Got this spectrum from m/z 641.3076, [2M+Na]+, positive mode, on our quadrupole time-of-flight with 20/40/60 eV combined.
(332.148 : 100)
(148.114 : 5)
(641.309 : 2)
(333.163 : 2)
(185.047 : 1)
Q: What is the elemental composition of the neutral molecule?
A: C17H19N5O
Q: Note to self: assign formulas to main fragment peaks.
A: 332.148 C17H19N5NaO+, 148.114 C10H14N+
Q: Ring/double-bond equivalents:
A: 11
Q: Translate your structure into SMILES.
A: CCN(C)c1ccccc1CNC(=O)c1nccn2ccnc12
Q: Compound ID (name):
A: N-({2-[ethyl(methyl)amino]phenyl}methyl)imidazo[1,2-a]pyrazine-8-carboxamide
